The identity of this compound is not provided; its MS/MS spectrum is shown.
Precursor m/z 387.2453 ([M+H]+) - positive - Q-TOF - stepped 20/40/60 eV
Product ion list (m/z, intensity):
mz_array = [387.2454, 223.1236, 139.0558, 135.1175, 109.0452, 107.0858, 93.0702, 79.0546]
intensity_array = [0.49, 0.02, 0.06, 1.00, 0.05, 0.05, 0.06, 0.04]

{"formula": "C23H31FN2O2", "smiles": "COc1ccc(F)cc1CN1CCN(C(=O)C23CC4CC(CC(C4)C2)C3)CC1"}
